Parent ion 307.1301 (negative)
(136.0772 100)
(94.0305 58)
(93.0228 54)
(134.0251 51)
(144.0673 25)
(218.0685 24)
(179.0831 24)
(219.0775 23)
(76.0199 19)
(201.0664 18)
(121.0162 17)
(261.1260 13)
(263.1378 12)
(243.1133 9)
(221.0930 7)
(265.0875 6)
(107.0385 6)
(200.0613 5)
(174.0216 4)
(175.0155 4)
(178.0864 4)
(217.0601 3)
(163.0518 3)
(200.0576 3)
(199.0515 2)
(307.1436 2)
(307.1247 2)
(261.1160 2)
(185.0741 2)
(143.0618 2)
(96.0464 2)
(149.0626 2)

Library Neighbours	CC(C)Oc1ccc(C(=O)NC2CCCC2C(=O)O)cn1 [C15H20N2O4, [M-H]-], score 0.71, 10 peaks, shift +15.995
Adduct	[M-H]-
Formula	C15H20N2O5
Smiles	CC(C)Oc1ccc(C(=O)N2CCCC(O)(C(=O)O)C2)cn1
Instrument	Bruker timsTOF Pro 2
Collision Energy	40 eV
Ccs	180.1
